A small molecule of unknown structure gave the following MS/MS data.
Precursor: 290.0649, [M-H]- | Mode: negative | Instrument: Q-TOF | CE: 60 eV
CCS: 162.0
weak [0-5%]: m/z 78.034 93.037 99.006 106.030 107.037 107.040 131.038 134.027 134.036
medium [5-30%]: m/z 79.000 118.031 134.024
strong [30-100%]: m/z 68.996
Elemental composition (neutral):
C12H12F3NO4
Compound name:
N-(1,3-dioxaindan-5-yl)-3-(2,2,2-trifluoroethoxy)propanamide
Q: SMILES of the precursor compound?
O=C(CCOCC(F)(F)F)Nc1ccc2c(c1)OCO2
